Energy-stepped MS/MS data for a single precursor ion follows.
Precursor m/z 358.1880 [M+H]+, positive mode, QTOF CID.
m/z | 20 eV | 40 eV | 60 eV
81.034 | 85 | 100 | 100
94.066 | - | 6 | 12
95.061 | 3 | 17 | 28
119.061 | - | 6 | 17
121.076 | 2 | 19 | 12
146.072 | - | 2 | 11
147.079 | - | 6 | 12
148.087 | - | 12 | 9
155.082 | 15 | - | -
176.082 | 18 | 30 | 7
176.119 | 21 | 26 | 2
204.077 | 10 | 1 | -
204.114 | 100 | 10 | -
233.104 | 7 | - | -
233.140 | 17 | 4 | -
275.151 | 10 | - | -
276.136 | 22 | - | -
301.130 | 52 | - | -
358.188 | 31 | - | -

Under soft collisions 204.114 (C11H14N3O+) leads; under hard collisions 81.034 (C5H5O+) leads.
- Fragment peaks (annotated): 301.130 C15H17N4O3+, 276.136 C14H18N3O3+, 233.140 C12H17N4O+, 204.114 C11H14N3O+, 204.077 C10H10N3O2+, 176.119 C10H14N3+, 176.082 C9H10N3O+, 155.082 C7H11N2O2+
- From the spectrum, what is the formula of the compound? C18H23N5O3
- Which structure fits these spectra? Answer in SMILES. Cn1nccc1C1C(NCC(=O)NCc2ccco2)CC(=O)N1C1CC1
